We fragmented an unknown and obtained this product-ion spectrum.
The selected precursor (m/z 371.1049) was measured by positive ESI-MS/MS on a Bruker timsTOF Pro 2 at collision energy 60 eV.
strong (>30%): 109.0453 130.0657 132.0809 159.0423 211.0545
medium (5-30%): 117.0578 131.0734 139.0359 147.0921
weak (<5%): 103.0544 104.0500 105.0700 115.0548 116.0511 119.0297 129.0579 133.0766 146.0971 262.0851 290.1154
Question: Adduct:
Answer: [M+H]+
Question: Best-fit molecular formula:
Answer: C17H17F3N2O2S
Question: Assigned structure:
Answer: c1cc(C(F)(F)F)ccc1CN1CCCc2ccc(S(N)(=O)=O)cc21
Question: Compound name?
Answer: 1-{[4-(trifluoromethyl)phenyl]methyl}-1,2,3,4-tetrahydroquinoline-7-sulfonamide
